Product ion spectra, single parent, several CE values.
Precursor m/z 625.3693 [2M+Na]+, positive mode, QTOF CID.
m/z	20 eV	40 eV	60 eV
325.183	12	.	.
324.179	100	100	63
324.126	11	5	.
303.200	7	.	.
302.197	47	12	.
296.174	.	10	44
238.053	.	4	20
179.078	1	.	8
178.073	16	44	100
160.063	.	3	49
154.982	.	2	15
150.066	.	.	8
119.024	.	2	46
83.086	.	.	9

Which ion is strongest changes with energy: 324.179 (C16H23N5NaO+) at the low end, 178.073 (C7H8N5O+) at the high end.
1. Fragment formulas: 324.179 C16H23N5NaO+, 178.073 C7H8N5O+, 160.063 C7H6N5+
2. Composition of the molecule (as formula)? C16H23N5O
3. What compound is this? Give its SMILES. CN(C(=O)c1ccc2[nH]nnc2n1)C1CCCC1C(C)(C)C
